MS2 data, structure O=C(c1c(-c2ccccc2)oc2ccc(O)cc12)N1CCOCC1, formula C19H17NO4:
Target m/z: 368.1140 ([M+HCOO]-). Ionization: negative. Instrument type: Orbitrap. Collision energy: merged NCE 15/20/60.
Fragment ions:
44.998/0.30
101.039/0.03
208.052/0.03 <C14H8O2->
209.060/0.70 <C14H9O2->
322.108/1.00 <C19H16NO4->
330.074/0.04
